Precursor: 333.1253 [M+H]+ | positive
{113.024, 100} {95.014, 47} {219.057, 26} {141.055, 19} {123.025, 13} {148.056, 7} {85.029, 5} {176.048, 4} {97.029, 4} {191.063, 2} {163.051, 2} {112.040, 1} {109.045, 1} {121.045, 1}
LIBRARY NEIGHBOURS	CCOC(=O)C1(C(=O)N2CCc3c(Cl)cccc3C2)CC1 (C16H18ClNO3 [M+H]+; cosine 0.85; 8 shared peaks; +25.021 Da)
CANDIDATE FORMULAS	C17H17FN2O4 (+2.4 ppm), C13H23ClF2O5 (-6.6 ppm), C11H26FN2O2PS2 (+6.9 ppm), C12H26ClO6P (+7.4 ppm); 76 CHNOPSFCl formulas within 10 ppm
FORMULA	C17H17FN2O4
FRAGMENTS	219.057 C11H8FN2O2+; 148.056 C9H7FN+; 85.029 C4H5O2+
RDBE	10
GROUPS	ester; amide; benzene ring; aryl fluoride
SMILES	CCOC(=O)C1(C(=O)Nc2noc(-c3ccccc3F)c2C)CC1
NAME	ethyl 1-{[5-(2-fluorophenyl)-4-methyl-1,2-oxazol-3-yl]carbamoyl}cyclopropane-1-carboxylate
INSTRUMENT	Bruker timsTOF Pro 2
COLLISION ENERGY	40 eV
CCS	176.9
